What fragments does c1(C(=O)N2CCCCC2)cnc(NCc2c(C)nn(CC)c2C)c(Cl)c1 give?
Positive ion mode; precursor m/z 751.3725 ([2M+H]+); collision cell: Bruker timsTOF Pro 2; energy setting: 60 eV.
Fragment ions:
peaks = [(109.0780, 2, "C6H9N2+"), (125.1083, 100, "C7H13N2+"), (137.1078, 94, "C8H13N2+"), (252.0888, 8, "C13H10N5O+")]
